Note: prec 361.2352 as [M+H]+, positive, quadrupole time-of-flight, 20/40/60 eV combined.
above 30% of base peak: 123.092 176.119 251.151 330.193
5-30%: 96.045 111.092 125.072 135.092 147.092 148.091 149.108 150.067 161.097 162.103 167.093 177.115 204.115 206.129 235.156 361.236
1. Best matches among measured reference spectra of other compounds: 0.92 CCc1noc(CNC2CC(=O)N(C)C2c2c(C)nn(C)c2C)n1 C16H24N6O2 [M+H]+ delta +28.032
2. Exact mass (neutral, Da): 360.2274
3. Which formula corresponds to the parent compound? C18H28N6O2
4. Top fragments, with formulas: 330.193 C17H24N5O2+, 251.151 C12H19N4O2+, 206.129 C11H16N3O+, 204.115 C11H14N3O+, 176.119 C10H14N3+, 147.092 C9H11N2+, 125.072 C6H9N2O+, 123.092 C7H11N2+
5. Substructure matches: lactam, secondary amine, pyrazole
6. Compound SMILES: Cc1nn(C)c(C)c1C1C(NCc2noc(C(C)(C)C)n2)CC(=O)N1C
